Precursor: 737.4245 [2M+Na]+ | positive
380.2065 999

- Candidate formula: C19H27N5O2
- Product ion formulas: 380.2065 C19H27N5NaO2+
- Instrument: Bruker timsTOF Pro 2
- Collision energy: stepped 20/40/60 eV
- CCS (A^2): 270.7
